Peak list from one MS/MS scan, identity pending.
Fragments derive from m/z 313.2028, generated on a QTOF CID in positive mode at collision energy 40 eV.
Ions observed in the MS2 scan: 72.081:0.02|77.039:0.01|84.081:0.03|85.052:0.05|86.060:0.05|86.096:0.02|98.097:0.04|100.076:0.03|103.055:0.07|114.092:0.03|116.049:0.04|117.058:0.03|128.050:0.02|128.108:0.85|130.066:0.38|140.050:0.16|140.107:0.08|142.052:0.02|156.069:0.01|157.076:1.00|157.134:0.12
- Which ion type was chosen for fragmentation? [M+H]+
- Candidate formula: C18H24N4O
- Suggested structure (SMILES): c1ccc(-c2n[nH]cc2CNCC2CN(C3CC3)CCO2)cc1
- So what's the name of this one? [(4-cyclopropylmorpholin-2-yl)methyl][(3-phenyl-1H-pyrazol-4-yl)methyl]amine
